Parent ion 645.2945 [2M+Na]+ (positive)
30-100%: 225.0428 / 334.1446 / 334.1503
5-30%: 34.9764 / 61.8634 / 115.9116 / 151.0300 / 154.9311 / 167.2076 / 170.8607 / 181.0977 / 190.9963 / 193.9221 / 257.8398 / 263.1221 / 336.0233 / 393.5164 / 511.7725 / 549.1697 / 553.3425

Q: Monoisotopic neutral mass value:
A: 311.1533
Q: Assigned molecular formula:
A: C16H22FNO4
Q: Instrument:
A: Bruker timsTOF Pro 2
Q: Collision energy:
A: 20/40/60 eV combined
Q: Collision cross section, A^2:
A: 231.3
